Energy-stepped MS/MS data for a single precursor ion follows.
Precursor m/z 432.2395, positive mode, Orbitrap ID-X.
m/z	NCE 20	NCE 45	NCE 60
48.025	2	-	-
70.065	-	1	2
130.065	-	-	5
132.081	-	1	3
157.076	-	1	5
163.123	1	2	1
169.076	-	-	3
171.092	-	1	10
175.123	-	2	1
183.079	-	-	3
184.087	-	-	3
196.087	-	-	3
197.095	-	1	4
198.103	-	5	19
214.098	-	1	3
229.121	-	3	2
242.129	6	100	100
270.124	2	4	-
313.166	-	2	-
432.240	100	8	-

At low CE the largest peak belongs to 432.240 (C25H30N5O2+); by high CE, 242.129 (C14H16N3O+) is largest.
- Ion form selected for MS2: [M+H]+
- Identify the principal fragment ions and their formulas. 242.129 C14H16N3O+; 198.103 C12H12N3+
- Which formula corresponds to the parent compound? C25H29N5O2
- Structural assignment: O=C(Cn1cc(-c2ccccc2)c(N2CCOCC2)n1)N1CCN(c2ccccc2)CC1
